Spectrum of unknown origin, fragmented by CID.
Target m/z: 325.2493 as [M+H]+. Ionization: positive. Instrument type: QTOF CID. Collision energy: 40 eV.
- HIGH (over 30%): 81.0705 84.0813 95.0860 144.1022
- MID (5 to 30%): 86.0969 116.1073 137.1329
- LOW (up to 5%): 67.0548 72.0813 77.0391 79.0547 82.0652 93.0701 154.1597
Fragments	144.1022 C7H14NO2+; 95.0860 C7H11+; 84.0813 C5H10N+
Formula	C18H32N2O3
Smiles	COCC(=O)NC(C(=O)NCC1CC1C1CCCCC1)C(C)C
Name	(2S)-N-[(2-cyclohexylcyclopropyl)methyl]-2-(2-methoxyacetamido)-3-methylbutanamide
